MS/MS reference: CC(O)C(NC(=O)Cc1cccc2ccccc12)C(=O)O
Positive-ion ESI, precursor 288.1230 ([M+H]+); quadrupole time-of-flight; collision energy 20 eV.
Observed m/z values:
74.0598: 20% (C3H8NO+)
84.0436: 6% (C4H6NO+)
102.0551: 52% (C4H8NO2+)
120.0659: 100% (C4H10NO3+)
141.0702: 91% (C11H9+)
224.1051: 4%
242.1178: 6% (C15H16NO2+)
270.1131: 11% (C16H16NO3+)
